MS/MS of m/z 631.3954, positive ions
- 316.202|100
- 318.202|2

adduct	[2M+H]+
formula	C18H25N3O2
fragments	316.202 C18H26N3O2+
instrument	Bruker timsTOF Pro 2
collision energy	20 eV
ccs	240.9
